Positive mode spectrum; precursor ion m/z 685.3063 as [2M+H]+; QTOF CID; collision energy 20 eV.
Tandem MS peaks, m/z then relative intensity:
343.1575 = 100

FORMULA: C18H19FN4O2
PRECURSOR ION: C36H39F2N8O4+
